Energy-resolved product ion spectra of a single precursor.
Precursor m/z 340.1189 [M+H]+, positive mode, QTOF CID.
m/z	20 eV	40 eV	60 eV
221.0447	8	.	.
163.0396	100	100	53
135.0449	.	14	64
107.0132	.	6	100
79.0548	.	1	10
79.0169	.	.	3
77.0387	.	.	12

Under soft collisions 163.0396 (C9H7O3+) leads; under hard collisions 107.0132 (C6H3O2+) leads.
FORMULA: C19H17NO5
SMILES: O=C(OCC(=O)N1CCc2ccccc21)c1ccc2c(c1)OCCO2
